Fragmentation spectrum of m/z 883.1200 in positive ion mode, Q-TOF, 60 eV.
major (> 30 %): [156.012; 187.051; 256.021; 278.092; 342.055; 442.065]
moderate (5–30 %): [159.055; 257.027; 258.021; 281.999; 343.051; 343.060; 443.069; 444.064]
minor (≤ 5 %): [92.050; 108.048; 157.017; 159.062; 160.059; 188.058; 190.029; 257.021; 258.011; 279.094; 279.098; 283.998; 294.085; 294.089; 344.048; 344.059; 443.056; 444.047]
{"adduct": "[2M+H]+", "neutral_mass": "441.0565", "formula": "C19H15N5O4S2", "name": "2-(4-oxo-3,4-dihydrophthalazin-1-yl)-N-{4-[(1,3-thiazol-2-yl)sulfamoyl]phenyl}acetamide", "smiles": "O=C(Cc1n[nH]c(=O)c2ccccc12)Nc1ccc(S(=O)(=O)Nc2nccs2)cc1"}
